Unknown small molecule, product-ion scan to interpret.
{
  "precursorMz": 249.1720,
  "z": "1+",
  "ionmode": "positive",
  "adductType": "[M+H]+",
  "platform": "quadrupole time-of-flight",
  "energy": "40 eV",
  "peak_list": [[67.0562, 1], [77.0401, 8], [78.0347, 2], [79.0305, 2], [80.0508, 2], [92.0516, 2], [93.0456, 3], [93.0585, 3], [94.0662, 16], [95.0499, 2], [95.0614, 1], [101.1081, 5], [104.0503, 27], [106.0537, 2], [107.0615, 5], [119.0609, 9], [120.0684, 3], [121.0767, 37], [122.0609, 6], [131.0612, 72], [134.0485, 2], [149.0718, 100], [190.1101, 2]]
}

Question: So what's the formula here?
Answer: C13H20N4O
Question: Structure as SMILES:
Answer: c1(C(C)C)ncncc1C(=O)N1CCCNCC1
